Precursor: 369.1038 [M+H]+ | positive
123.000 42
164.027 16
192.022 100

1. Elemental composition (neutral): C17H21ClN2O3S
2. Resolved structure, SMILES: CCCN(C(=O)c1c(Cl)c2ccccc2n1C)C1CCS(=O)(=O)C1
3. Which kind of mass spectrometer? Bruker timsTOF Pro 2
4. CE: 20/40/60 eV combined
5. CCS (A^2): 181.1
